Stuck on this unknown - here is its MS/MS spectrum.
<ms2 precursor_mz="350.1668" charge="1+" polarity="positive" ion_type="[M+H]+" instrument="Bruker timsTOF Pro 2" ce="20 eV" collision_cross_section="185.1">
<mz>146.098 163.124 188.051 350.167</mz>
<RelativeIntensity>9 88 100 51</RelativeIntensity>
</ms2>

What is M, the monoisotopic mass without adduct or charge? 349.1590
Composition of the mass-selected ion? C21H21FN3O+
Which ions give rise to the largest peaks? 188.051 C11H7FNO+
Write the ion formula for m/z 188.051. C11H7FNO+
Which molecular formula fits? C21H20FN3O
Rings/DBs: 13
Translate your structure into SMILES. NC1CN(C(=O)c2c[nH]cc2-c2ccc(F)cc2)CC1c1ccccc1
